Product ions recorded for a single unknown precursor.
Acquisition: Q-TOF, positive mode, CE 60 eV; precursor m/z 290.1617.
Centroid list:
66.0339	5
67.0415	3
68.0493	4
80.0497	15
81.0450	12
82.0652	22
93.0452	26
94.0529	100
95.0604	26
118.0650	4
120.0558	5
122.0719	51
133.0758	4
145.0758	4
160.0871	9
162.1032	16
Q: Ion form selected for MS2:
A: [M+H]+
Q: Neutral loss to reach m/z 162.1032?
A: C5H8N2O2
Q: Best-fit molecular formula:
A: C14H19N5O2
Q: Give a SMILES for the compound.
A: CCn1cc(OC2CN(Cc3ncccn3)CC2O)cn1
